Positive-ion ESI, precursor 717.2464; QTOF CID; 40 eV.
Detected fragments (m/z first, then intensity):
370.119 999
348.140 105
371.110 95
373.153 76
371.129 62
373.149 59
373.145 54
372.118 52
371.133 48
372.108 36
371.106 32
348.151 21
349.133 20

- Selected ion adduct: [2M+Na]+
- Best-fit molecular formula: C17H21N3O3S
